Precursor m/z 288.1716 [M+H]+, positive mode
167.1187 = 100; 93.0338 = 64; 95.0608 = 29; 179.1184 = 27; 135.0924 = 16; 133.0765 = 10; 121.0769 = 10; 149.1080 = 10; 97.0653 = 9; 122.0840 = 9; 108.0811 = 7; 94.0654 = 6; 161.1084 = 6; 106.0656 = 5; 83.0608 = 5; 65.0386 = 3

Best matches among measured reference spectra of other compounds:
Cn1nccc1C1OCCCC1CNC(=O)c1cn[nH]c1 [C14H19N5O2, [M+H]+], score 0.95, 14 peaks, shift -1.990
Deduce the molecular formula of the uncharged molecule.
C16H21N3O2
Peak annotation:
179.1184 C10H15N2O+; 167.1187 C9H15N2O+; 149.1080 C9H13N2+; 135.0924 C8H11N2+; 133.0765 C8H9N2+; 121.0769 C7H9N2+; 95.0608 C5H7N2+; 93.0338 C6H5O+
Which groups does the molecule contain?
amide; pyrazole; alkyne
Can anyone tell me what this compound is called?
3-cyclopropyl-N-{[(2R,3S)-2-(1-methyl-1H-pyrazol-5-yl)oxan-3-yl]methyl}prop-2-ynamide
Compound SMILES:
Cn1nccc1C1OCCCC1CNC(=O)C#CC1CC1
Which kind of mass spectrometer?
Bruker timsTOF Pro 2
CE:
40 eV
Collision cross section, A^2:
173.7
